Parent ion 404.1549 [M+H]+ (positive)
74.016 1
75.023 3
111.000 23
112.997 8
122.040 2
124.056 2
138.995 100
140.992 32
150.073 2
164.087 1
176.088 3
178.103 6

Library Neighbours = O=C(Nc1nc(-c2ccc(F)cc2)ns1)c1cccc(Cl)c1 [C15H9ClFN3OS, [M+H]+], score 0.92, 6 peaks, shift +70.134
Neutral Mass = 403.1463
Candidate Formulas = C18H26FNO6S (+2.8 ppm), C21H23ClFN3O2 (+3.3 ppm), C18H24ClF6N (-6.3 ppm), C16H26ClN5O3S (+7.8 ppm); 122 CHNOPSFCl formulas within 10 ppm
Formula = C21H23ClFN3O2
Smiles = CC(NC(=O)c1ccccc1Cl)C(=O)NCC1CCN(c2ccc(F)cc2)C1
Instrument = Bruker timsTOF Pro 2
Collision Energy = 60 eV
Ccs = 189.8
